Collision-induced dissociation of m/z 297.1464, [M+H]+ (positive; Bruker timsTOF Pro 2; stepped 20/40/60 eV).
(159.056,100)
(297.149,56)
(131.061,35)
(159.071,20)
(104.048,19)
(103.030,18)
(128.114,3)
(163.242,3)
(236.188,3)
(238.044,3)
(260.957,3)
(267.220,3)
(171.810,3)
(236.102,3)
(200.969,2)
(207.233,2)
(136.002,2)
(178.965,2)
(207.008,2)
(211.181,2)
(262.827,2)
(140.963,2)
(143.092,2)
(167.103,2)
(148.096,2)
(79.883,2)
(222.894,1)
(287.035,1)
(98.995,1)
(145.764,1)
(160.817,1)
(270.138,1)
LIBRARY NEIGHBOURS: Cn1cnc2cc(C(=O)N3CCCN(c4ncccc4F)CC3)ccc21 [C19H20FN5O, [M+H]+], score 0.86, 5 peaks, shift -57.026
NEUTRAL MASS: 296.1386
FORMULA: C15H16N6O
FRAGMENTS: 159.056 C9H7N2O+; 131.061 C8H7N2+; 103.030 C6H3N2+
SMILES: Cc1nnc2n1CCN(C(=O)c1cn3c(C)cccc3n1)C2
NAME: 3-methyl-7-{5-methylimidazo[1,2-a]pyridine-2-carbonyl}-5H,6H,7H,8H-[1,2,4]triazolo[4,3-a]pyrazine
